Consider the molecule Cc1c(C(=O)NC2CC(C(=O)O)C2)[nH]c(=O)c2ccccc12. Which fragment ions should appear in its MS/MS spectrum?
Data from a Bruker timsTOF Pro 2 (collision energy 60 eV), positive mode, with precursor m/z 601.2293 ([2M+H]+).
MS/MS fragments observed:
158.0608 999 C10H8NO+
186.0555 605 C11H8NO2+
